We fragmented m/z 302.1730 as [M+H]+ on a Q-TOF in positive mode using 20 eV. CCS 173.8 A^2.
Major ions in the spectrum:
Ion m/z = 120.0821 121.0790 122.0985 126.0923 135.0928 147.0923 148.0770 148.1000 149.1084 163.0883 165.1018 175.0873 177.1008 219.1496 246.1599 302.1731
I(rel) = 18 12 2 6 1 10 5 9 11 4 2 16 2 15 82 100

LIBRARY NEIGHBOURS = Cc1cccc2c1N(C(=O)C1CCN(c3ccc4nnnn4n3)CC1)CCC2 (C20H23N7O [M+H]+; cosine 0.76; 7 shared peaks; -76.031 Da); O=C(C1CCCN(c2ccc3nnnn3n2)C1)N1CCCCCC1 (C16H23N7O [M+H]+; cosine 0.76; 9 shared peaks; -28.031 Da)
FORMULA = C14H19N7O
PRECURSOR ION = C14H20N7O+
FRAGMENTS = 149.1084 C9H13N2+; 147.0923 C9H11N2+; 120.0821 C8H10N+
SMILES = O=C(NCC1CC1)C1CCCN(c2ccc3nnnn3n2)C1
